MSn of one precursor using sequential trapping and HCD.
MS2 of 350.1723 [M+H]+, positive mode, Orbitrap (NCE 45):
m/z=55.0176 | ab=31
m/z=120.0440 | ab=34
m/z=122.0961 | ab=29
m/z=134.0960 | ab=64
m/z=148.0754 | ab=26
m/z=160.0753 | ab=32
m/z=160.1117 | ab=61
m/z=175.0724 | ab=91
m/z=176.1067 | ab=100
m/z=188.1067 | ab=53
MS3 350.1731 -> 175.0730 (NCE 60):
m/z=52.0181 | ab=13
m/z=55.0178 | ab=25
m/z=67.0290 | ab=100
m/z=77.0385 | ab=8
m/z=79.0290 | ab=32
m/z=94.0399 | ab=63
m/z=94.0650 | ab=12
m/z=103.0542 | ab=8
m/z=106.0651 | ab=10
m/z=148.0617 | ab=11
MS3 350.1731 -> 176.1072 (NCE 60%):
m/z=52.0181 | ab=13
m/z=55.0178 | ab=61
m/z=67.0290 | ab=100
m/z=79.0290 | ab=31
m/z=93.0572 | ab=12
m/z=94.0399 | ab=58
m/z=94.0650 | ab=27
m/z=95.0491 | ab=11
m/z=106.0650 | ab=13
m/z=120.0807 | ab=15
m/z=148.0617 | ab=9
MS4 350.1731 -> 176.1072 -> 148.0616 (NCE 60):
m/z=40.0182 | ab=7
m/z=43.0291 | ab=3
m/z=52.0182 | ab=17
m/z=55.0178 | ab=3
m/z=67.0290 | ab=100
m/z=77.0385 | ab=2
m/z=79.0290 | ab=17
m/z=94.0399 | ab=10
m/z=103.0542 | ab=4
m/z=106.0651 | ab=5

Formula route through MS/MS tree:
C18H20N7O+ -(C11H13NO)-> C7H7N6+
C18H20N7O+ -(C7H6N6)-> C11H14NO+
Write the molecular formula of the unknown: C18H19N7O
Elucidated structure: CCN(C(=O)C1CN(c2cc(-n3cncn3)ncn2)C1)c1ccccc1
